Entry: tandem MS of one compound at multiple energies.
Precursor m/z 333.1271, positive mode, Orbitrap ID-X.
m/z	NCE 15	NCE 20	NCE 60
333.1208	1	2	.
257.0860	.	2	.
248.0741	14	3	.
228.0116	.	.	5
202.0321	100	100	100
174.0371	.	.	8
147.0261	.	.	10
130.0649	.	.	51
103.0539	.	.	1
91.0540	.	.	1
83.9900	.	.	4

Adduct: [M+H]+
Fragments: 248.0741 C13H14NO2S+, 202.0321 C11H8NOS+
Formula: C17H20N2O3S
Smiles: CCCNC(=O)Nc1cc(-c2ccccc2)sc1C(=O)OCC
